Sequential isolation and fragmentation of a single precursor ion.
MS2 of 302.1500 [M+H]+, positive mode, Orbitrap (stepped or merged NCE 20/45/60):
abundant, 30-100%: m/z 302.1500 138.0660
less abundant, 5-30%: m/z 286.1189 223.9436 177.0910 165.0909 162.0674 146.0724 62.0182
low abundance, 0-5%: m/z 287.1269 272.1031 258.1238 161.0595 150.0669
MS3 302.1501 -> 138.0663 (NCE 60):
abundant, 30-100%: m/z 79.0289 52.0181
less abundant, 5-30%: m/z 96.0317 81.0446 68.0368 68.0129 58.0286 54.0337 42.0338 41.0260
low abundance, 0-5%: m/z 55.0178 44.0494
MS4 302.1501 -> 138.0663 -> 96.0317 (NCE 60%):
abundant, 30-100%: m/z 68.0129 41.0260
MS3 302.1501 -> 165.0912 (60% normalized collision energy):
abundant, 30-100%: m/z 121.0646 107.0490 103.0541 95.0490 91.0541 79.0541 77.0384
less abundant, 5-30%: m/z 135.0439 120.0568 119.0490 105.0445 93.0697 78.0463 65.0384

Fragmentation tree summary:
C16H20N3O3+ -(C10H12O2)-> C6H8N3O+ -(C2H4N)-> C4H4N2O+
C16H20N3O3+ -(C6H7N3O)-> C10H13O2+
Neutral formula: C16H19N3O3. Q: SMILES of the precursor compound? COc1cc(N2CCc3cc(OC)c(OC)cc3C2)ncn1.
